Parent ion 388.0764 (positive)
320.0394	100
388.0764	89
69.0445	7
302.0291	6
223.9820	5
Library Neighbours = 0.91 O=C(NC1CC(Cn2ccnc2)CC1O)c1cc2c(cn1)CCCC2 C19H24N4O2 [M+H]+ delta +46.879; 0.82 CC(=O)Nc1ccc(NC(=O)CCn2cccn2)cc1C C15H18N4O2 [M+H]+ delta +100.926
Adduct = [M+H]+
Formula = C17H18BrN5O
Name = rac-(1R,2R)-2-[(5-bromo-2,7-naphthyridin-1-yl)amino]-4-[(1H-imidazol-1-yl)methyl]cyclopentan-1-ol
Smiles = OC1CC(Cn2ccnc2)CC1Nc1nccc2c(Br)cncc12
Instrument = Orbitrap ID-X
Collision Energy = NCE 20
